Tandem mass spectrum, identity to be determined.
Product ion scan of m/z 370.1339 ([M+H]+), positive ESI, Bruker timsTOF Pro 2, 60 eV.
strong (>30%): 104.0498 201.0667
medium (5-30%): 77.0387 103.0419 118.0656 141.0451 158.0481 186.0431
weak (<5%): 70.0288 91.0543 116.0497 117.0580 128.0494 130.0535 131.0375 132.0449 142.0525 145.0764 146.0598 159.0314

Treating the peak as [M+H]+ leaves a neutral of 370.1339 - 1.0073 = 369.1266 Da.
Elemental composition C18H19N5O2S (+1.8 ppm, RDBE 12), picked from 94 formulas within 10 ppm.
Fragment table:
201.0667 C11H9N2O2+, loss of C7H11N3S
141.0451 C9H5N2+, loss of C9H15N3O2S
130.0535 C8H6N2+, loss of C10H14N3O2S
77.0387 C6H5+, loss of C12H15N5O2S; phenyl
These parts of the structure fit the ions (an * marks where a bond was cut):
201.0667 *C(=O)c1nn(-c2ccccc2)cc1OC
141.0451 *c1cn(-c2ccccc2)nc1*
77.0387 *c1ccccc1
Our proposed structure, COc1cn(-c2ccccc2)nc1C(=O)N1CCN(c2nccs2)CC1, matches the formula C18H19N5O2S.
